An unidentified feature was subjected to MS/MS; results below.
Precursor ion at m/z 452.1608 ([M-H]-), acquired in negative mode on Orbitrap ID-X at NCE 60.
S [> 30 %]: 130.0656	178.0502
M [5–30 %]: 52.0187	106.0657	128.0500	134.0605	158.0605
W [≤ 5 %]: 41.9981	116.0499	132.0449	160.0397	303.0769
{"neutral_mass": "453.1689", "precursor_ion": "C27H22N3O4-", "fragments": "158.0605 C10H8NO-; 134.0605 C8H8NO-; 130.0656 C9H8N-; 106.0657 C7H8N-; 52.0187 C3H2N-", "formula": "C27H23N3O4", "rdbe": "18", "groups": "amide, imide, benzene ring", "smiles": "c1(C)ccccc1NC(=O)C1CCc2ccccc2N1C(=O)c1ccc2c(c1)C(=O)N(C)C2=O"}
